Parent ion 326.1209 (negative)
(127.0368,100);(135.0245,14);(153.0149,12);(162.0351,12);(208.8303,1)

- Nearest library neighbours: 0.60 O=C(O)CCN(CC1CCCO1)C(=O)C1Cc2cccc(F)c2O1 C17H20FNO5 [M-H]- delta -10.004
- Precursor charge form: [M+HCOO]-
- Possible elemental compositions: C15H17F2NO2 (-0.1 ppm), C10H15N7O3 (-3.3 ppm), C18H16FNO (+3.9 ppm), C12H18F3NO3 (-4.2 ppm); 20 CHNOPSFCl formulas within 10 ppm
- Which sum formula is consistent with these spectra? C15H17F2NO2
- Report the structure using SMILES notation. O=C(Cc1cccc(F)c1F)NC1CC12CCOCC2
- MS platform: Bruker timsTOF Pro 2
- Which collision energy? 60 eV
- Collision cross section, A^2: 172.5
